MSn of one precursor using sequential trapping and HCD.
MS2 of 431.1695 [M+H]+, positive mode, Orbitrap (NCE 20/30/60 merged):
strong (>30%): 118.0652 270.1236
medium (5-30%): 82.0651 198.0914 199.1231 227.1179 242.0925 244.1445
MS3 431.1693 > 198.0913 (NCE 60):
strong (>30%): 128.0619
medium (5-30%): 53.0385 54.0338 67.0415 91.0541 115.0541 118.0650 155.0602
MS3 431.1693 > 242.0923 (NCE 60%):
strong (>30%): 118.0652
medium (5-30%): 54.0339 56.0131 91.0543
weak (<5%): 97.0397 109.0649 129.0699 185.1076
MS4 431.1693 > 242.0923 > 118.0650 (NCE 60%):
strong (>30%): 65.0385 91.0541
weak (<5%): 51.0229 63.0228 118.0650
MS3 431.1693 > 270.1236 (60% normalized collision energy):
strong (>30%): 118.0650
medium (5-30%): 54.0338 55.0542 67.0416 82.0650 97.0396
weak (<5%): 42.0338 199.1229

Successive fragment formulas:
C22H22F3N4O2+ -(C9H10F3N3O)-> C13H12NO+
C22H22F3N4O2+ -(C9H10F3N)-> C13H12N3O2+ -(C5H4N2O2)-> C8H8N+
C22H22F3N4O2+ -(C7H6F3N)-> C15H16N3O2+
- Identify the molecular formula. C22H21F3N4O2
- Candidate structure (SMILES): Cc1cccc(C2=NC3(CCN(C(=O)Nc4ccccc4C(F)(F)F)CC3)NC2=O)c1
